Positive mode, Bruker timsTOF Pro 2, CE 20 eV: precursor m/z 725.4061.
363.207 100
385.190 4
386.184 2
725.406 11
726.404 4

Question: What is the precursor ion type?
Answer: [2M+H]+
Question: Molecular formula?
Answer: C23H26N2O2
Question: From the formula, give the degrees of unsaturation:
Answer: 12
